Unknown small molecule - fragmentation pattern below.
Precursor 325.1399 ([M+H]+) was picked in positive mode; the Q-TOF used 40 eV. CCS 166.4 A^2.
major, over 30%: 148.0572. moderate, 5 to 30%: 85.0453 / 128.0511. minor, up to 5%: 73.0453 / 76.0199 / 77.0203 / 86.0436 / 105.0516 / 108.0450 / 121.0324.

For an [M+H]+ ion, the uncharged species has mass 325.1399 - 1.0073 = 324.1326 Da.
Elemental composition C13H22F2N2O3S (+2.2 ppm, RDBE 3), picked from 49 formulas within 10 ppm.
Taking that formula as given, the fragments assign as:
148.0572 C6H8F2NO+, loss of C7H15NO2S
128.0511 C6H7FNO+, loss of C7H16FNO2S
85.0453 C5H6F+, loss of C8H17FN2O3S
77.0203 C3H3F2+, loss of C10H20N2O3S
73.0453 C4H6F+, loss of C9H17FN2O3S
Candidate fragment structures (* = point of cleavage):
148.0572 *C(=O)N1CCC(F)(F)CC1
Verdict: CC(CS(C)(=O)=O)N(C(=O)N1CCC(F)(F)CC1)C1CC1 (formula C13H22F2N2O3S).
